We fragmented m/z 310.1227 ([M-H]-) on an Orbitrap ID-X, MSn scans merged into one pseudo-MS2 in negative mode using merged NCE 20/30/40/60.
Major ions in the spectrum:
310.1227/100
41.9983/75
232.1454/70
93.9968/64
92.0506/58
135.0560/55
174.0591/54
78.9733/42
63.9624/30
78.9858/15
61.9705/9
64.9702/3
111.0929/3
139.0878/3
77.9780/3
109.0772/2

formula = C14H21N3O3S
rdbe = 6
groups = amide, sulfonamide, pyridine, piperidine
smiles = N1(S(C)(=O)=O)CCC(CNC(=O)c2cccnc2C)CC1
